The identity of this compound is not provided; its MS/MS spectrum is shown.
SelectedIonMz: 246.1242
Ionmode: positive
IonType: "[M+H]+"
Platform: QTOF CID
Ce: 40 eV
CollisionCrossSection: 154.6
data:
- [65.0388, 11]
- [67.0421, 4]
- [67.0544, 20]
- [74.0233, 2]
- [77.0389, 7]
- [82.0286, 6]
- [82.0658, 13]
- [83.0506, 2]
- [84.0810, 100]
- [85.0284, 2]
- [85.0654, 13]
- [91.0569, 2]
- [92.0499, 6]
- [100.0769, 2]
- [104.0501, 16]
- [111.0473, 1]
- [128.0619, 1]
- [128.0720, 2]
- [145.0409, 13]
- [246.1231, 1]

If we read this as [M+H]+, the neutral should be 246.1242 - 1.0073 = 245.1169 Da.
Tolerance 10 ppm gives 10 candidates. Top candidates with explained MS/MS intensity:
C13H15N3O2 +2.0 ppm, 99%
C10H16FN3O3 -2.6 ppm, 100%
C11H20NO3P -4.7 ppm, 91%
C8H16ClN7 +5.5 ppm, 87%
Rather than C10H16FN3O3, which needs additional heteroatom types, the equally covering C13H15N3O2 is selected (+2.0 ppm, RDBE 8).
Product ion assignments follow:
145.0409 C8H5N2O+, loss of C5H11NO
85.0654 C5H9O+, loss of C8H7N3O
84.0810 C5H10N+, loss of C8H6N2O2; tetrahydropyridinium (piperidine type)
82.0658 C5H8N+, loss of C8H8N2O2
67.0544 C5H7+, loss of C8H9N3O2
The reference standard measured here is 1-(3-phenyl-1,2,4-oxadiazol-5-yl)piperidin-3-ol, C13H15N3O2, c1(-c2ccccc2)noc(N2CCCC(O)C2)n1.
